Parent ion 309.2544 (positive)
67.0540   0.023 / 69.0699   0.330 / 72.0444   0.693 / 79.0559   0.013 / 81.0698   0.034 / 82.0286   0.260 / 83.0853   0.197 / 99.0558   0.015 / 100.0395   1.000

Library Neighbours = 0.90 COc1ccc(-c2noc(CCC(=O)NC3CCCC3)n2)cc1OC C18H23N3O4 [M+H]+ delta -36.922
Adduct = [M+H]+
Candidate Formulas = C11H32N8S (+0.2 ppm), C15H33FN2O3 (-1.3 ppm), C18H32N2O2 (+2.4 ppm), C13H33ClN6 (+5.2 ppm), C13H30F2N6 (-9.3 ppm); 6 CHNOPSFCl formulas within 10 ppm
Formula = C18H32N2O2
Fragments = 100.0395 C4H6NO2+; 72.0444 C3H6NO+; 69.0699 C5H9+
Groups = amide
Smiles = O=C(CCC(=O)NC1CCCC1)NCCCC1CCCCC1
Instrument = Bruker timsTOF Pro 2
Collision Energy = 60 eV
Ccs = 193.6
